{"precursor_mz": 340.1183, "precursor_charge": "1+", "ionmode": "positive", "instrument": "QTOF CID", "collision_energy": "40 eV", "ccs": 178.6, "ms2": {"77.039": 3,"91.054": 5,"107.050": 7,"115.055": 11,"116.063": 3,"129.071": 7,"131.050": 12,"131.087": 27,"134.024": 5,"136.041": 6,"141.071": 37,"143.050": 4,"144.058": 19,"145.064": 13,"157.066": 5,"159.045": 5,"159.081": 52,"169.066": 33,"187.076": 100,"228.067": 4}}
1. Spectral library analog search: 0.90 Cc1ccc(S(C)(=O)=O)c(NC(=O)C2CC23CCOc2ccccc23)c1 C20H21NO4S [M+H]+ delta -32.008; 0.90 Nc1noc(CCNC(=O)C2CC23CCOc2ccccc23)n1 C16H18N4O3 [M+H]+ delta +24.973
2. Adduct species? [M+H]+
3. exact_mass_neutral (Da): 339.1107
4. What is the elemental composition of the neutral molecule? C19H17NO5
5. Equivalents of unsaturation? 12
6. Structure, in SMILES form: C12(CCOc3ccccc31)CC2C(=O)Nc1ccc(O)c(C(=O)O)c1
7. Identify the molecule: 5-({2,3-dihydrospiro[1-benzopyran-4,1'-cyclopropan]-3'-yl}amido)-2-hydroxybenzoic acid
